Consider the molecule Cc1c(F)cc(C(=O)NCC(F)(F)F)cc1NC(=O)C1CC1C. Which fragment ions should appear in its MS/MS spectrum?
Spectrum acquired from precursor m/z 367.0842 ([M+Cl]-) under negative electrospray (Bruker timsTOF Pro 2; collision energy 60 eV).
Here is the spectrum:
|peak_mz|norm. int.|annotation|
|:---|:---|:---|
|103.043|14|C7H5N-|
|124.057|100|C7H7FN-|
|133.045|32||
|141.046|14||
|177.048|19||
|188.042|12||
|190.067|12|C11H9FNO-|
|209.055|10||
Collision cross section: 246.0
